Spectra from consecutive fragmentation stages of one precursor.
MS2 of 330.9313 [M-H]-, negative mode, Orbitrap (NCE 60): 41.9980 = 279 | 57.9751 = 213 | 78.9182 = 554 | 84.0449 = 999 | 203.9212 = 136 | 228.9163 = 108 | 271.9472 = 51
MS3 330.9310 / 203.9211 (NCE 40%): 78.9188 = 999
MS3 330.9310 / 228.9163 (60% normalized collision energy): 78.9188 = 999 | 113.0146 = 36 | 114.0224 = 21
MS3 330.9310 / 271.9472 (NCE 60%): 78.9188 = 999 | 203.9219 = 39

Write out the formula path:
C11H9BrClN2OS-, minus C5H5NOS gives C6H4BrClN-
C11H9BrClN2OS-, minus CHNS gives C10H8BrClNO-
Formula: C11H10BrClN2OS
Smiles: O=C(NC(=S)Nc1ccc(Br)c(Cl)c1)C1CC1
